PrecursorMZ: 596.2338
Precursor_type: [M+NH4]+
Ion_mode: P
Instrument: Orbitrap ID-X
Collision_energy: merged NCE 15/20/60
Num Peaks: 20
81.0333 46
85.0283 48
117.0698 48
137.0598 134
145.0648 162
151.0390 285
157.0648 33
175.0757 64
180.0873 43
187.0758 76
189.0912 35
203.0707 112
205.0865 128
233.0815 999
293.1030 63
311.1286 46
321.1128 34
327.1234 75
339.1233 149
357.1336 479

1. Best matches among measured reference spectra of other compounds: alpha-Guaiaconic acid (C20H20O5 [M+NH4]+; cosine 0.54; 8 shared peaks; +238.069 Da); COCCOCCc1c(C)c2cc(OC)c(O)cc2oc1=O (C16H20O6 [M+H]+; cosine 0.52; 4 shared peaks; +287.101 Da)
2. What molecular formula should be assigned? C28H34O13
3. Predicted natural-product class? Shikimates and Phenylpropanoids > Lignans
4. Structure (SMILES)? COc1cc(C2OCC3(OC(C)=O)C(c4ccc(OC5OC(CO)C(O)C(O)C5O)c(OC)c4)OCC23)ccc1O
5. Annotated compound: 8-Hydroxypinoresinol-acetat
